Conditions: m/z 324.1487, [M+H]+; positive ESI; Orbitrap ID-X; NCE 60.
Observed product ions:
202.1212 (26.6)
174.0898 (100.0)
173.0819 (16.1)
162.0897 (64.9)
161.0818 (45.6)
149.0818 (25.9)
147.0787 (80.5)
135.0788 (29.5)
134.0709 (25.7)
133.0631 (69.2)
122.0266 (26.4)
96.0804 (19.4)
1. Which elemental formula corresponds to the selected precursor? C14H22N5O2S+
2. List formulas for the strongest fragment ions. 174.0898 C9H10N4+; 162.0897 C8H10N4+; 133.0631 C7H7N3+
3. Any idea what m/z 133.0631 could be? C7H7N3+
4. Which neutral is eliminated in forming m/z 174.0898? C5H12NO2S
5. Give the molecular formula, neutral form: C14H21N5O2S
6. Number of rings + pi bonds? 7
7. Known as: N-methyl-N-(1-{5-methylpyrazolo[1,5-a]pyrimidin-7-yl}piperidin-3-yl)methanesulfonamide
8. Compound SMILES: Cc1cc(N2CCCC(N(C)S(C)(=O)=O)C2)n2nccc2n1
